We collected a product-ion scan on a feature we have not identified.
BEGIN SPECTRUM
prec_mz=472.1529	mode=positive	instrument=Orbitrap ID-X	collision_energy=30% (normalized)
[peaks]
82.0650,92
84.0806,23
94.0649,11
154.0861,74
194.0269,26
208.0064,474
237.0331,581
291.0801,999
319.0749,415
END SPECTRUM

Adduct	[M+H]+
Formula	C23H25N3O6S
Smiles	c1(OC)ccc(NC(=O)C2CCN(S(=O)(=O)c3ccc4[nH]c(=O)ccc4c3)CC2)c(OC)c1
